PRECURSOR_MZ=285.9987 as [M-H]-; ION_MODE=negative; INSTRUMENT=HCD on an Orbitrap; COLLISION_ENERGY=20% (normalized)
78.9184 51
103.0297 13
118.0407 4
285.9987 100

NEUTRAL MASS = 287.0058
FORMULA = C13H10BrN3
NAME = 5-[(3-Bromophenyl)methylamino]pyridine-2-carbonitrile
SMILES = N#Cc1ccc(NCc2cccc(Br)c2)cn1
